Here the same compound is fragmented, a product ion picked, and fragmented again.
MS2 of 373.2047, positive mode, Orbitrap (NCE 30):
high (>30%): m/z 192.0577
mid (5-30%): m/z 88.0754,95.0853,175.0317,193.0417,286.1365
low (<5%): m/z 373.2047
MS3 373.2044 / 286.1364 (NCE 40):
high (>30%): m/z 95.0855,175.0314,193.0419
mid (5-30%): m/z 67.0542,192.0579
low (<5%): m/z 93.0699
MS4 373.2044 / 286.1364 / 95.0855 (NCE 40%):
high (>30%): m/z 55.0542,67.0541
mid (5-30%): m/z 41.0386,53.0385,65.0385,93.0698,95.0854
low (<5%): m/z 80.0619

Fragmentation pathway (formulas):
C17H27F2N4O3+, minus C4H9NO gives C13H18F2N3O2+, minus C6H7F2N3O2 gives C7H11+
Identify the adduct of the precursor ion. [M+H]+. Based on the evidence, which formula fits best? C17H26F2N4O3. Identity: 5-(difluoromethoxy)-1-methyl-N-{[1-(morpholin-4-yl)cyclohexyl]methyl}-1H-pyrazole-3-carboxamide. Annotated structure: Cn1nc(C(=O)NCC2(N3CCOCC3)CCCCC2)cc1OC(F)F.
